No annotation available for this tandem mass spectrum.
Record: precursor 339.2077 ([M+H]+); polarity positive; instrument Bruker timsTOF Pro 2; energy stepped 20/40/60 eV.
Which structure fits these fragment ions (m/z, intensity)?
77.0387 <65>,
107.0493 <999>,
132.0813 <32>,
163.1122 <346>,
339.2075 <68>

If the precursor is [M+H]+, then M = 339.2077 - 1.0073 = 338.2004 Da.
Formula: C21H26N2O2, +2.9 ppm, RDBE 10 (one of 29 candidates at 10 ppm).
Main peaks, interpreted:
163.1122 C11H15O+, loss of C10H12N2O
132.0813 C9H10N+, loss of C12H17NO2
107.0493 C7H7O+, loss of C14H20N2O; hydroxybenzyl
77.0387 C6H5+, loss of C15H22N2O2; phenyl
Solution: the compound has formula C21H26N2O2 and SMILES CC(C)COc1ccc(CNC(=O)C2CCCc3cccnc32)cc1.
